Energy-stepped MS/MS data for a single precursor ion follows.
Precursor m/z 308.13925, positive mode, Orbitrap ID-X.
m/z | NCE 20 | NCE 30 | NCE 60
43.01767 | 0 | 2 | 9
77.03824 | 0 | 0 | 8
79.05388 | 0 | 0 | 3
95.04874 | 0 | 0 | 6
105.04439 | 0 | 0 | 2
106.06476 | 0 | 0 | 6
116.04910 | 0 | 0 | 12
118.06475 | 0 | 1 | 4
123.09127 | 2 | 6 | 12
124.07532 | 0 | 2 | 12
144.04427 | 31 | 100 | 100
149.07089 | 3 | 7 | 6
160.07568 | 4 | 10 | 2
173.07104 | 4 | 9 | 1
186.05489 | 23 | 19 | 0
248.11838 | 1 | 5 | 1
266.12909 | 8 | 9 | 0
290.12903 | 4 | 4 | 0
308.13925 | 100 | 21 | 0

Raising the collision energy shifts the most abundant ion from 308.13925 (C18H18N3O2+) to 144.04427 (C9H6NO+).
What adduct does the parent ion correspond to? [M+H]+. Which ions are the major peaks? 186.05489 C11H8NO2+, 160.07568 C10H10NO+, 144.04427 C9H6NO+, 123.09127 C7H11N2+, 116.04910 C8H6N+. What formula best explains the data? C18H17N3O2. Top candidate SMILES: Cc1cc(C)nc(NC(=O)c2c(-c3ccccc3)noc2C)c1. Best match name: N-(4,6-dimethylpyridin-2-yl)-5-methyl-3-phenyl-1,2-oxazole-4-carboxamide.
